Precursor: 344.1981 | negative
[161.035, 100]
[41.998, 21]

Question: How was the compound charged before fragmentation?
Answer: [M-H]-
Question: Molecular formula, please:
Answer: C19H27N3O3
Question: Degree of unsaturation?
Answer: 8
Question: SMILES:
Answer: c1ccc2[nH]c(=O)n(CCC(=O)NCC(CC)CCCC)c(=O)c2c1
Question: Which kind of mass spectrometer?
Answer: Orbitrap ID-X
Question: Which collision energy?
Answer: 60% (normalized)
